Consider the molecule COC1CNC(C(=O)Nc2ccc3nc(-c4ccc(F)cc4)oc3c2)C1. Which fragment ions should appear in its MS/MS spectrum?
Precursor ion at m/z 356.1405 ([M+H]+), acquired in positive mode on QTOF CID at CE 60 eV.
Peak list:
68.0503: 100.0 "C4H6N+", 100.0759: 75.8 "C5H10NO+", 229.0774: 56.9 "C13H10FN2O+", 80.0499: 53.9 "C5H6N+", 184.0562: 12.4 "C12H7FN+"
201.0838: 9.6 "C12H10FN2+", 108.0446: 8.5 "C6H6NO+", 122.0400: 6.4, 239.0629: 4.5 "C14H8FN2O+", 228.0693: 4.2 "C13H9FN2O+"
106.0300: 3.6, 123.0254: 3.5, 174.0705: 2.6, 157.0763: 2.4, 81.0331: 2.2 "C5H5O+"
70.0299: 2.1 "C3H4NO+"
CCS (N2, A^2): 188.1
